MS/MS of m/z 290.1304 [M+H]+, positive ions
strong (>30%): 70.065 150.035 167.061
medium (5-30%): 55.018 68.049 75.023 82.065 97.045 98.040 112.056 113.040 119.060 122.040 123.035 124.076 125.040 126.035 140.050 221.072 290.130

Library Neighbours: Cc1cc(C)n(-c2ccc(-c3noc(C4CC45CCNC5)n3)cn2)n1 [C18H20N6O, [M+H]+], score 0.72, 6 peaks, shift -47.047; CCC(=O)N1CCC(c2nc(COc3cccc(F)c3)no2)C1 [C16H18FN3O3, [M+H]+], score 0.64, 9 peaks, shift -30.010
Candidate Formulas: C7H18ClF2N7O (+0.6 ppm), C15H16FN3O2 (+1.6 ppm), C9H22Cl2FN5 (-1.7 ppm), C13H21FNO3P (-4.1 ppm); 13 CHNOPSFCl formulas within 5 ppm
Formula: C15H16FN3O2
Fragments: 221.072 C11H10FN2O2+; 167.061 C8H8FN2O+; 119.060 C7H7N2+; 113.040 C6H6FO+; 97.045 C6H6F+; 75.023 C6H3+; 70.065 C4H8N+; 68.049 C4H6N+
Smiles: Fc1ccc(OCc2noc(C3CC34CCNC4)n2)cc1
Instrument: Orbitrap ID-X, MSn scans merged into one pseudo-MS2
Collision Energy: NCE 20/30/40/60 merged
